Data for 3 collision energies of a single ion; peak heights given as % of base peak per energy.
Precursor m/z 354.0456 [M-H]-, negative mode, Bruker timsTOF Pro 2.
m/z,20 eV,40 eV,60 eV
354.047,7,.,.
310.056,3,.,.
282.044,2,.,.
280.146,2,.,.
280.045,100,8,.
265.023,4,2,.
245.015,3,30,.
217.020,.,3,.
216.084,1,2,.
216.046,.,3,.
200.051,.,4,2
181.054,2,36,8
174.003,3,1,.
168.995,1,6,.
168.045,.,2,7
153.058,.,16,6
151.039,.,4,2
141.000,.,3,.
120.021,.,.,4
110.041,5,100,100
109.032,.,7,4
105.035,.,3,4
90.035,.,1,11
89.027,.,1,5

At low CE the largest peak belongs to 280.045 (C13H11FNO3S-); by high CE, 110.041 (C6H5FN-) is largest.
Q: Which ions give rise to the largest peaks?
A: 280.045 C13H11FNO3S-, 110.041 C6H5FN-, 90.035 C6H4N-
Q: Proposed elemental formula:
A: C15H14FNO6S
Q: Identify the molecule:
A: 5-[(2-fluorophenyl)sulfamoyl]-2,3-dimethoxybenzoic acid
Q: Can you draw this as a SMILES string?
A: COc1cc(S(=O)(=O)Nc2ccccc2F)cc(C(=O)O)c1OC
